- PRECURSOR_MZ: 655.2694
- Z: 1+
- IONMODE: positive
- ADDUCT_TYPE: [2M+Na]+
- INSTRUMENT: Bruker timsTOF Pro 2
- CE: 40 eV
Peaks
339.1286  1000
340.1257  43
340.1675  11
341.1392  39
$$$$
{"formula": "C15H19F3N2O2", "precursor_ion": "C30H38F6N4NaO4+", "rdbe": "6"}
